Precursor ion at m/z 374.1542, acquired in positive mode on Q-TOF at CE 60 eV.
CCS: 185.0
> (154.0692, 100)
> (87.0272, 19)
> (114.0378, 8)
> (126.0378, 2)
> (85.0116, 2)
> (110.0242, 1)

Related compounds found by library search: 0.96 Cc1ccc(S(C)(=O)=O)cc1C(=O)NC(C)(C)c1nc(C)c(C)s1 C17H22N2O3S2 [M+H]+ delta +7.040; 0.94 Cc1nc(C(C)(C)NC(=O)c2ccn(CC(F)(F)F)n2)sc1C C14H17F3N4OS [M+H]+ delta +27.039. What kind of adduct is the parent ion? [M+H]+. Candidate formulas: C19H23N3O3S (+2.4 ppm), C16H25Cl2N5O (+8.9 ppm), C17H22F3N3OS (+9.0 ppm); 84 CHNOPSFCl formulas within 10 ppm. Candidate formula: C19H23N3O3S. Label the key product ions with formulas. 154.0692 C8H12NS+, 114.0378 C5H8NS+. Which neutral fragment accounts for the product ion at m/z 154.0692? C11H12N2O3. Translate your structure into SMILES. Cc1nc(C(C)(C)NC(=O)CN2C(=O)C3C4C=CC(C4)C3C2=O)sc1C.
